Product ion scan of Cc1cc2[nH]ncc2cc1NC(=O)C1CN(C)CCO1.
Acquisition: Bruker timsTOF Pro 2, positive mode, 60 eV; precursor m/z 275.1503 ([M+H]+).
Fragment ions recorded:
70.0658 100 C4H8N+
100.0760 93 C5H10NO+
146.0716 43 C8H8N3+
72.0815 39 C4H10N+
119.0608 38 C7H7N2+
133.0640 17
92.0501 13 C6H6N+
121.0766 11
85.0531 10
82.0654 9 C5H8N+
94.0658 9 C6H8N+
104.0500 9
77.0397 8 C6H5+
117.0589 6
157.0644 6
131.0603 6 C8H7N2+
